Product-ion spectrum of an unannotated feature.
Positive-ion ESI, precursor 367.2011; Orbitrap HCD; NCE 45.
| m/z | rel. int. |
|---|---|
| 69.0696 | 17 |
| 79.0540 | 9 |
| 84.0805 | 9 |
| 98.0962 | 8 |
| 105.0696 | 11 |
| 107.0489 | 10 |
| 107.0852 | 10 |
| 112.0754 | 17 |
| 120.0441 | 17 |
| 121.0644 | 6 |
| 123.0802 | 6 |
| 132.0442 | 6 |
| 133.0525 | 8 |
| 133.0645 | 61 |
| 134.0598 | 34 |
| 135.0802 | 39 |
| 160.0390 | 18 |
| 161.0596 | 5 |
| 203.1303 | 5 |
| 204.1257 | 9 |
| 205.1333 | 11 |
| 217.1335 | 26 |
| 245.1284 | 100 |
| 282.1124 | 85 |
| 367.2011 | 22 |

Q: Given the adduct [M+H]+, what is the neutral mass? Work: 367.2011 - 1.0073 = 366.1938 Da.
Filtering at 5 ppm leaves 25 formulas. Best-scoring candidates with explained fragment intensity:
C17H27ClN6O +0.9 ppm, 84%
C22H26N2O3 -1.4 ppm, 98%
C15H26N8OS -3.3 ppm, 95%
Second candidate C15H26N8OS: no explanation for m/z 160.0390. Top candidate C22H26N2O3: C9H6NO2+.
Scoring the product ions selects C22H26N2O3 (mass error -1.4 ppm, RDBE 11).
Explaining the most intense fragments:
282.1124 C17H16NO3+, loss of piperidine (C5H11N)
245.1284 C14H17N2O2+, loss of C8H10O
217.1335 C13H17N2O+, loss of C9H10O2
160.0390 C9H6NO2+, loss of C13H21NO
135.0802 C9H11O+, loss of C13H16N2O2
134.0598 C8H8NO+, loss of C14H19NO2
133.0645 C9H9O+, loss of C13H18N2O2
The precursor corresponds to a C22H26N2O3 species with structure CCc1cccc(OCC(=O)Nc2cccc(C(=O)N3CCCCC3)c2)c1.
Remember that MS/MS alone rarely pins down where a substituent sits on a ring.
